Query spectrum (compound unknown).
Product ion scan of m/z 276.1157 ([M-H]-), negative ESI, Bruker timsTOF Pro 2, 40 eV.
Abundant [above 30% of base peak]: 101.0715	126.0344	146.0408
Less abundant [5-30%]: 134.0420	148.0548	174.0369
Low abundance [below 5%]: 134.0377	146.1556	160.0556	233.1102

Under [M-H]-, neutral M equals 276.1157 + 1.0073 = 277.1230 Da.
Searched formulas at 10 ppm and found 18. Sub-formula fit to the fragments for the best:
C14H16FN3O2 +1.2 ppm, 99%
C7H13F2N9O +6.7 ppm, 96%
C9H19N5O3S +7.6 ppm, 100%
Same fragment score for C14H16FN3O2 and C9H19N5O3S; reported formula C14H16FN3O2 (error +1.2 ppm, RDBE 8).
Top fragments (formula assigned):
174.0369 C10H5FNO-, loss of C4H10N2O
160.0556 C10H7FN-, loss of C4H8N2O2
146.0408 C9H5FN-, loss of C5H10N2O2
134.0420 C8H5FN-, loss of C6H10N2O2
126.0344 C9H4N-, loss of C5H11FN2O2
101.0715 C4H9N2O-, loss of C10H6FNO
Each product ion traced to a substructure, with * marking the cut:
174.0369 *C(=O)Cc1c[nH]c2ccc(F)cc12
146.0408 *Cc1c[nH]c2ccc(F)cc12
134.0420 *c1c[nH]c2ccc(F)cc12
126.0344 *Cc1c[nH]c2ccc(*)cc12
Answer: C14H16FN3O2, CCN(CC(N)=O)C(=O)Cc1c[nH]c2ccc(F)cc12
